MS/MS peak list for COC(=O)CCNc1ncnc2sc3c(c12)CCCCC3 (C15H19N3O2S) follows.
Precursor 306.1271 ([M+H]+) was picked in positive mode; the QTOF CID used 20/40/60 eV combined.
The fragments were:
91.054=3 | 147.027=6 | 155.071=2 | 188.052=7 | 189.048=2 | 190.046=4 | 203.062=4 | 204.060=5 | 205.070=2 | 216.060=3 | 220.091=7 | 232.091=63 | 306.128=100
Collision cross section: 169.4
